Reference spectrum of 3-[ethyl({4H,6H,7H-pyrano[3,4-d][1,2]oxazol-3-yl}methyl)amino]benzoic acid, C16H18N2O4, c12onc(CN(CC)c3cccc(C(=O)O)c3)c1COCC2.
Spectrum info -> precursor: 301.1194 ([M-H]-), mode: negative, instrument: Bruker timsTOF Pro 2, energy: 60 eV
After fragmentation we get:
{"mz": [92.051, 94.030, 102.035, 104.051, 116.051, 118.066, 120.022, 120.081],
 "i": [999, 931, 174, 255, 284, 413, 57, 54],
 "assignment": ["C6H6N-", "C5H4NO-", "C7H4N-", "C7H6N-", "C8H6N-", "C8H8N-", "C7H4O2-", "C8H10N-"]}
Ion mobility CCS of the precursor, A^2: 170.4
